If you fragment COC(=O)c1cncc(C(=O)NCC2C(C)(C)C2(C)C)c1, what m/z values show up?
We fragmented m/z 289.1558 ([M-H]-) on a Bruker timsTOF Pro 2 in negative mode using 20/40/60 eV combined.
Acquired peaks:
77.0270 222 C5H3N-
121.0164 355 C6H3NO2-
136.0398 885 C7H6NO2-
289.1567 999 C16H21N2O3-
